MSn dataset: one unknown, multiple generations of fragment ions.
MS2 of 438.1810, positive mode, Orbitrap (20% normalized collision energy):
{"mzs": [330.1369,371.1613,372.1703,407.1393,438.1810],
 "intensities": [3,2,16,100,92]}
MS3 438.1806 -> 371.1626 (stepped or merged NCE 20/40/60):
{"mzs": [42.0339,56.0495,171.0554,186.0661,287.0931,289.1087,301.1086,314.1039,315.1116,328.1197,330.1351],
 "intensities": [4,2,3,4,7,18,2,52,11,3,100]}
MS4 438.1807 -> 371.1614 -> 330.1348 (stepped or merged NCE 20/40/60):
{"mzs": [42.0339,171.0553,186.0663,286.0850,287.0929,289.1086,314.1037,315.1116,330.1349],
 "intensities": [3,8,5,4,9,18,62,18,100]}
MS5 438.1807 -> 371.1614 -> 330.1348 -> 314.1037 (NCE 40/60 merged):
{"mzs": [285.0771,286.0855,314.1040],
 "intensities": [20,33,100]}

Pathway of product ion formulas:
C22H25ClN7O+ -(CH6ClN)-> C21H19N6O+ -(C2H3N)-> C19H16N5O+ -(CH4)-> C18H12N5O+
Anyone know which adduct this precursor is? [M+H]+. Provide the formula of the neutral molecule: C22H24ClN7O. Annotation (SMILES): c1cc(N2CCNCC2)ccc1Nc1ncc(Cl)c(Nc2ccccc2C(=O)NC)n1.
